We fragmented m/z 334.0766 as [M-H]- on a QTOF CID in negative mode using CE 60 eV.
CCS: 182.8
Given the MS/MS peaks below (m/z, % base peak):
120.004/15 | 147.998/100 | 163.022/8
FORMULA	C16H17NO5S
GROUPS	carboxylic acid, amide, methoxy, benzene ring, morpholine, thiophene
SMILES	COc1ccc2cc(C(=O)N3CCOCC3CC(=O)O)sc2c1
NAME	2-[4-(6-methoxy-1-benzothiophene-2-carbonyl)morpholin-3-yl]acetic acid
